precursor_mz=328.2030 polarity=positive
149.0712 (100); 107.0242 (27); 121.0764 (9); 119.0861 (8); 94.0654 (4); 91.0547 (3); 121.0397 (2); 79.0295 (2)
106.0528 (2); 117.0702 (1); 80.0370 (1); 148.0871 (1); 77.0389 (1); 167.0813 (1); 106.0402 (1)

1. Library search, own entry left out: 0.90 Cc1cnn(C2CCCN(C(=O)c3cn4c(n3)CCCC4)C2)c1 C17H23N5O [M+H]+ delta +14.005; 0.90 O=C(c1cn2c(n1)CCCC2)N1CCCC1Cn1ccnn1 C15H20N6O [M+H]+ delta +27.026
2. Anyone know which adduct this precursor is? [M+H]+
3. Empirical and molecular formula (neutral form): C19H25N3O2
4. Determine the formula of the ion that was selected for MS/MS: C19H26N3O2+
5. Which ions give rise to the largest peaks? 149.0712 C8H9N2O+; 121.0764 C7H9N2+; 119.0861 C9H11+; 107.0242 C5H3N2O+
6. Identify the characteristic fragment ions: 91.0547 = benzyl/tropylium
7. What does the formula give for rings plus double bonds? 9
8. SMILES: C1CCc2nc(C(=O)NC(CO)Cc3ccc(C)c(C)c3)cn2C1
9. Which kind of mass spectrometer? Bruker timsTOF Pro 2
10. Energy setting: 60 eV
11. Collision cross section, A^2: 183.3
